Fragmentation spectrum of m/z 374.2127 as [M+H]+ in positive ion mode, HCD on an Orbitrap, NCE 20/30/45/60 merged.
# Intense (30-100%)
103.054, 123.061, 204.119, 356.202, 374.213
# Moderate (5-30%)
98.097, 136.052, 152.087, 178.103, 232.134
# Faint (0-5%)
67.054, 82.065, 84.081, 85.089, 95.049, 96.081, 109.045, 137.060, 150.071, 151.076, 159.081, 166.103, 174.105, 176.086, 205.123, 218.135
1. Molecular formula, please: C22H28FNO3
2. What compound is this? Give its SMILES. COc1cccc(C(O)C2CCN(CCc3ccc(F)cc3)CC2)c1OC
3. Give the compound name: Volinanserin
